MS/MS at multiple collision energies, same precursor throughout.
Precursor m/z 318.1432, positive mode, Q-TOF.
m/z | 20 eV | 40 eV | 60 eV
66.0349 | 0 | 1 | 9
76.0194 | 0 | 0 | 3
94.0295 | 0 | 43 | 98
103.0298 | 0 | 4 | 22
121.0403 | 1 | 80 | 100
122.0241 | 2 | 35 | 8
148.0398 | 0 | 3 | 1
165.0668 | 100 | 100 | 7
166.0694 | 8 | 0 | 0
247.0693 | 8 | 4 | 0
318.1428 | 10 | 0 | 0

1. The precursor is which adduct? [M+H]+
2. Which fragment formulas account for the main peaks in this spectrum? 165.0668 C8H9N2O2+, 122.0241 C6H4NO2+
3. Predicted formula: C14H18F3N3O2
4. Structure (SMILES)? CC1(C)CN(CC(F)(F)F)CCN1C(=O)c1cccc(=O)[nH]1
